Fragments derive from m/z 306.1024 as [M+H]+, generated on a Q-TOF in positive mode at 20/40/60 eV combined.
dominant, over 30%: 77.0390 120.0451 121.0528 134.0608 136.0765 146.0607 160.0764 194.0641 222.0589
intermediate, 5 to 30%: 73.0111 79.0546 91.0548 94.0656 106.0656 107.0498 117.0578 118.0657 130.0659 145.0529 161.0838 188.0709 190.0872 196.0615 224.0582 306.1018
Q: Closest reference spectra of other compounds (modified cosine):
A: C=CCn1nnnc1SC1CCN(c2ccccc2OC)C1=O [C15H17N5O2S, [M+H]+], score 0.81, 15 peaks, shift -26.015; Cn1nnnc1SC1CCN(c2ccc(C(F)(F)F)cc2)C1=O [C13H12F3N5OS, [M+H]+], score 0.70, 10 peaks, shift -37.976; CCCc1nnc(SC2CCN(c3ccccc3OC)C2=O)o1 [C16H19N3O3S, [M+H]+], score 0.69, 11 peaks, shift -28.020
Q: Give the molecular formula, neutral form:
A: C13H15N5O2S
Q: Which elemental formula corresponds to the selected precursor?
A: C13H16N5O2S+
Q: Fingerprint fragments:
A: 77.0390 = phenyl
Q: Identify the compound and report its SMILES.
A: COc1ccccc1N1CCC(Sc2nnnn2C)C1=O
